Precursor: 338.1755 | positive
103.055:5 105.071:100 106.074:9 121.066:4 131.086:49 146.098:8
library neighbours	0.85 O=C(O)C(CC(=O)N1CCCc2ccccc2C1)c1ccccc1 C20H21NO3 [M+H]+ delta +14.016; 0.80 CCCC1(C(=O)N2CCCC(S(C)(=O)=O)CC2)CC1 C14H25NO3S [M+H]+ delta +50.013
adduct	[M+H]+
formula	C21H23NO3
fragments	146.098 C10H12N+; 131.086 C10H11+; 121.066 C8H9O+; 105.071 C8H9+; 103.055 C8H7+
rdbe	11
smiles	CC(CC(=O)N1CCCc2ccccc2C1)(C(=O)O)c1ccccc1
name	2-methyl-4-oxo-2-phenyl-4-(2,3,4,5-tetrahydro-1H-2-benzazepin-2-yl)butanoic acid
instrument	Bruker timsTOF Pro 2
collision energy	40 eV
ccs	173.6
